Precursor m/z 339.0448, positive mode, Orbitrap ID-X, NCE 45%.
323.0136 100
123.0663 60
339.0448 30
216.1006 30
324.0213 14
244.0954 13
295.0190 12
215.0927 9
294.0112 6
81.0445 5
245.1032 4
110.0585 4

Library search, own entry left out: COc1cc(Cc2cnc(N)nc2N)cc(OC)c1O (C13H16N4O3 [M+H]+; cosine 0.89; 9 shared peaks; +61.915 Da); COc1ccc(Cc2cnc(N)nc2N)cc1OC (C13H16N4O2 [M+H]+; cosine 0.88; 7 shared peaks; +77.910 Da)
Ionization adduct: [M+H]+
Anyone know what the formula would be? C13H15BrN4O2
Note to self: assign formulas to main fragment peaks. 323.0136 C12H12BrN4O2+, 216.1006 C11H12N4O+, 123.0663 C5H7N4+
Functional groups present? methoxy; benzene ring; pyrimidine; aryl bromide
What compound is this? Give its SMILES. COc1cc(Cc2cnc(N)nc2N)cc(Br)c1OC
